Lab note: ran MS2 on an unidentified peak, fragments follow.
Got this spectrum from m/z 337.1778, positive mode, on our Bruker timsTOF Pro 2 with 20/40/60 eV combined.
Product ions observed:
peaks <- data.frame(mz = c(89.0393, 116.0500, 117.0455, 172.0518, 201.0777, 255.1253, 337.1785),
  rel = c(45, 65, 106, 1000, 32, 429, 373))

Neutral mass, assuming [M+H]+: 337.1778 - 1.0073 = 336.1705 Da.
We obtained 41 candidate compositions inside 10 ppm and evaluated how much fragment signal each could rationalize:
C10H22ClFN10 +1.1 ppm, 85%
C15H21FN6O2 -1.4 ppm, 74%
C18H20N6O +2.0 ppm, 100%
C11H25N6O4P +9.0 ppm, 88%
C18H20N6O was retained as the molecular formula: +2.0 ppm, RDBE 12, best fragment agreement.
Assign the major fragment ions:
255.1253 C14H15N4O+, loss of C4H6N2
201.0777 C10H9N4O+, loss of C8H12N2
172.0518 C9H6N3O+, loss of C9H15N3
117.0455 C7H5N2+, loss of C11H16N4O
116.0500 C8H6N+, loss of C10H15N5O
Here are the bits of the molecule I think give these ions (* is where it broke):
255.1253 *C1CCCN(C(=O)c2cnn(-c3ccccc3)n2)C1
172.0518 *C(=O)c1cnn(-c2ccccc2)n1
Thus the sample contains 3-(4-methyl-1H-pyrazol-1-yl)-1-(2-phenyl-2H-1,2,3-triazole-4-carbonyl)piperidine (C18H20N6O), drawn as Cc1cnn(C2CCCN(C(=O)c3cnn(-c4ccccc4)n3)C2)c1.
